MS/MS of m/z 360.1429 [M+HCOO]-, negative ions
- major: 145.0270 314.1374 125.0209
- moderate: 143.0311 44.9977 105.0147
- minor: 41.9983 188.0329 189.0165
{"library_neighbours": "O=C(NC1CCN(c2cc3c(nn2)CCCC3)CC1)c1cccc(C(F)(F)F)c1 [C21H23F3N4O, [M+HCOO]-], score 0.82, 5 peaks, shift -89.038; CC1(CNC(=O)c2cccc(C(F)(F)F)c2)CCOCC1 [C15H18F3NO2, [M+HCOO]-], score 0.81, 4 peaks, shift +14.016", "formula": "C16H20F3NO2", "fragments": "314.1374 C16H19F3NO2-; 145.0270 C7H4F3-; 125.0209 C7H3F2-", "groups": "amide; benzene ring; aryl fluoride", "smiles": "CC(C)(NC(=O)c1ccc(C(F)F)c(F)c1)C1CCOCC1", "instrument": "Orbitrap ID-X, MSn scans merged into one pseudo-MS2", "collision_energy": "NCE 15/20/40/60 merged"}
